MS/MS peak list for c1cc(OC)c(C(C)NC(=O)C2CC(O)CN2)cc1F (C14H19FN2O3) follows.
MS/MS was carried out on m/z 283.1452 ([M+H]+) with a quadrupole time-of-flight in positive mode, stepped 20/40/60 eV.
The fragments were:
strong (>30%): 153.0717 [C9H10FO+]
medium (5-30%): 77.0394 86.0607 [C4H8NO+] 103.0547 [C8H7+] 109.0453 [C7H6F+] 131.0821 [C5H11N2O2+] 138.0482 [C8H7FO+]
weak (<5%): 123.0611 [C8H8F+] 133.0653 [C9H9O+] 137.0406 [C8H6FO+] 283.1459 [C14H20FN2O3+]
